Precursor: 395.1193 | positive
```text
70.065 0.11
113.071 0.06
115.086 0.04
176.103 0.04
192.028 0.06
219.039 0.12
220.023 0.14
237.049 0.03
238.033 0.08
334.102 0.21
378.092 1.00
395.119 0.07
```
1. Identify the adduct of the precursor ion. [M+H]+
2. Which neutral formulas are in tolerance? C17H17ClF2N6O (-0.1 ppm), C16H27Cl2F3OS (+2.1 ppm), C17H19FN4O4S (+2.3 ppm); 93 CHNOPSFCl formulas within 5 ppm
3. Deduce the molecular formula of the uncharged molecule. C17H19FN4O4S
4. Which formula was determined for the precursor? C17H20FN4O4S+
5. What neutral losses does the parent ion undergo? H3N (ammonia) to 378.092
6. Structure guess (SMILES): NC(=O)NCCCC(NC(=O)Cc1csc(-c2ccccc2F)n1)C(=O)O
7. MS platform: Orbitrap ID-X
8. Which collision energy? 20% (normalized)
